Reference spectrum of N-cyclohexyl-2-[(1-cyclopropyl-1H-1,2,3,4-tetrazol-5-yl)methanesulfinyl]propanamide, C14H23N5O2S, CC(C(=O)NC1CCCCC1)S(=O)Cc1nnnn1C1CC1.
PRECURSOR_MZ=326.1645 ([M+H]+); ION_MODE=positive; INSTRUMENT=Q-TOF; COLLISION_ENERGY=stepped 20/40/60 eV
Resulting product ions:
Tall | 74.061 [C3H8NO+] 141.078 154.123 [C9H16NO+] 155.131 172.134 202.090 [C9H16NO2S+]
Medium | 83.087 [C6H11+] 90.056 102.986 [C3H3O2S+] 104.017 [C3H6NOS+] 120.013 [C3H6NO2S+] 124.076 [C7H10NO+] 126.093 [C7H12NO+] 155.039 [C5H7N4S+] 156.139 [C9H18NO+] 171.034 [C5H7N4OS+] 173.050 [C5H9N4OS+] 186.095 [C9H16NOS+] 198.095 [C10H16NOS+] 308.155 [C14H22N5OS+]
CCS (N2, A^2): 251.3
